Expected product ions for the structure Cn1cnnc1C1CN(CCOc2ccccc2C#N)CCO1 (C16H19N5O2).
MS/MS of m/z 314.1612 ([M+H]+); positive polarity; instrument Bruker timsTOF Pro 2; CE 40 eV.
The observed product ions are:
84.056 28
85.053 45
112.077 40
146.061 93
189.103 91
201.103 26
217.098 97
231.114 100
CCS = 167.2
